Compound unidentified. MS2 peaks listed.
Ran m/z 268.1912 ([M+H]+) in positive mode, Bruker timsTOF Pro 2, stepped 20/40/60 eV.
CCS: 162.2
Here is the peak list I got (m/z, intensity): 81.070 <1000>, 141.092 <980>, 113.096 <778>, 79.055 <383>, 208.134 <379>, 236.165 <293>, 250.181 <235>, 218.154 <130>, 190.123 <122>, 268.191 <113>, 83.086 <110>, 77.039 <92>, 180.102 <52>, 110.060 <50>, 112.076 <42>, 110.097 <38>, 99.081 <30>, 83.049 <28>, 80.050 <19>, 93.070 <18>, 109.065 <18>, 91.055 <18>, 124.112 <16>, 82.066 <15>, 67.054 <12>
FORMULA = C15H25NO3
SMILES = COCCC1(C(=O)N2CCC(O)(C3CC3)C2)CCC1
NAME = 3-cyclopropyl-1-[1-(2-methoxyethyl)cyclobutanecarbonyl]pyrrolidin-3-ol
